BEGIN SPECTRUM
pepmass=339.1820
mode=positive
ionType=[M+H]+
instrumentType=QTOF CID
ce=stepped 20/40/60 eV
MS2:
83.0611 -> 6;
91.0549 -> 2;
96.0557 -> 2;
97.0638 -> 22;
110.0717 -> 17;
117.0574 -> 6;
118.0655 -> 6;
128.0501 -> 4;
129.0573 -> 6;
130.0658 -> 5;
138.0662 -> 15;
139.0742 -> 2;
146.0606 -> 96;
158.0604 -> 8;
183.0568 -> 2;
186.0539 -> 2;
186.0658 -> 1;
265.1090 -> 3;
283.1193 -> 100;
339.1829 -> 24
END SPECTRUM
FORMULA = C19H22N4O2
FRAGMENTS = 283.1193 C15H15N4O2+, 158.0604 C10H8NO+, 146.0606 C9H8NO+, 138.0662 C6H8N3O+, 118.0655 C8H8N+, 117.0574 C8H7N+, 110.0717 C5H8N3+, 83.0611 C4H7N2+
GROUPS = amide, benzene ring, pyridine, pyrazole
SMILES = CC(C)(C)n1nc(C)cc1NC(=O)COc1ccc2ncccc2c1
